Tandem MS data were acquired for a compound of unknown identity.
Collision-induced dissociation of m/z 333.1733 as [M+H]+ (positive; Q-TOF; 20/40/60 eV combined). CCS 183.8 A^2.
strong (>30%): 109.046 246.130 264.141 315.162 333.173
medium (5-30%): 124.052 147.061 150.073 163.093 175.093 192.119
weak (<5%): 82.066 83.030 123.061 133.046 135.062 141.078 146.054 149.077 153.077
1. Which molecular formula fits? C17H21FN4O2
2. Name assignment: 1-{4-[(2-fluorophenyl)methyl]-4-hydroxypiperidin-1-yl}-3-(1H-1,2,4-triazol-1-yl)propan-1-one
3. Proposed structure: n1cnn(CCC(=O)N2CCC(O)(Cc3ccccc3F)CC2)c1
